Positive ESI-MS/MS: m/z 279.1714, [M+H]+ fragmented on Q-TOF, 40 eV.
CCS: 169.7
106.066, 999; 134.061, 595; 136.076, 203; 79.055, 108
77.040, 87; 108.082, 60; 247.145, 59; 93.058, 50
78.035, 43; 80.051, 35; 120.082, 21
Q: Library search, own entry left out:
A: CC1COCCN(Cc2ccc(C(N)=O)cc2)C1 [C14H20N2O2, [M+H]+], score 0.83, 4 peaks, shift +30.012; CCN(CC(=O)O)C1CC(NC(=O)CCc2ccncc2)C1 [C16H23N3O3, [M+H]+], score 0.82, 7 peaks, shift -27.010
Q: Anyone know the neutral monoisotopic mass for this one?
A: 278.1630
Q: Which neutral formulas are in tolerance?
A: C14H27ClO3 (-2.7 ppm), C15H22N2O3 (+3.9 ppm), C13H24F2N2S (+4.7 ppm), C12H26N2O3S (-8.2 ppm); 13 CHNOPSFCl formulas within 10 ppm
Q: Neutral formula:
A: C15H22N2O3
Q: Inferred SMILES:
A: CCc1cncc(C(=O)N2CC(OC)CC2COC)c1
